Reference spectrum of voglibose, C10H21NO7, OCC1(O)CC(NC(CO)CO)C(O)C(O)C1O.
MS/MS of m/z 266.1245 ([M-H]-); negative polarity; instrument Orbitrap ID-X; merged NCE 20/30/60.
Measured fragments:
"m/z","Abundance %","ion"
"43.0187","3","C2H3O-"
"71.0134","5","C3H3O2-"
"84.0450","5","C4H6NO-"
"85.0291","4","C4H5O2-"
"134.0607","4",""
"146.0609","5",""
"152.0712","6","C8H10NO2-"
"155.0347","3","C7H7O4-"
"164.0712","15",""
"182.0815","9","C9H12NO3-"
"248.1125","5","C10H18NO6-"
"266.1234","100","C10H20NO7-"
